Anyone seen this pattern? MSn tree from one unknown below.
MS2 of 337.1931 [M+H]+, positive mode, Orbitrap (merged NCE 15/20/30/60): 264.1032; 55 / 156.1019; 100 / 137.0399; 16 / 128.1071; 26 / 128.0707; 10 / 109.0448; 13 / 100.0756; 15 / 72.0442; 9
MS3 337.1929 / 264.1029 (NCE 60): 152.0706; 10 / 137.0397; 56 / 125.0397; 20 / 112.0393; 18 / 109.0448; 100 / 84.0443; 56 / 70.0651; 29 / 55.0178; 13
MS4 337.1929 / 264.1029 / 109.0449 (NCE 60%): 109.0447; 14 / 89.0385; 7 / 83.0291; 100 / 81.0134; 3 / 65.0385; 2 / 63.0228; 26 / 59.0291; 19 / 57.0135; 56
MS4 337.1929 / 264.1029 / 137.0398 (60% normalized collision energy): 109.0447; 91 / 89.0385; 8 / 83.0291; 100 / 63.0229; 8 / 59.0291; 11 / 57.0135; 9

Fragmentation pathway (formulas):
C18H26FN2O3+, minus C4H11N gives C14H15FNO3+, minus C7H9NO3 gives C7H6F+
C18H26FN2O3+, minus C4H11N gives C14H15FNO3+, minus C6H9NO2 gives C8H6FO+
- Formula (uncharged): C18H25FN2O3
- Which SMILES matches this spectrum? CCN(CC)C(=O)CCC(=O)N1CCC(Oc2cccc(F)c2)C1
